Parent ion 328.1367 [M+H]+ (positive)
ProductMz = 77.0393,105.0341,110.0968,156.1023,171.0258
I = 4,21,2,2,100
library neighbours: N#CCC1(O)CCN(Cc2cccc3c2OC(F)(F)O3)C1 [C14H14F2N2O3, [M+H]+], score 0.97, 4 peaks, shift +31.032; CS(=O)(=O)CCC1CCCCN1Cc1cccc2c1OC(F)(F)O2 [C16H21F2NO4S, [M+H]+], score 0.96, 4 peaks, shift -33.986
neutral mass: 327.1282
formula: C16H19F2NO4
fragments: 171.0258 C8H5F2O2+; 105.0341 C7H5O+
smiles: CC1CC(C(=O)O)CC(C)N1Cc1cccc2c1OC(F)(F)O2
instrument: Bruker timsTOF Pro 2
collision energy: 40 eV
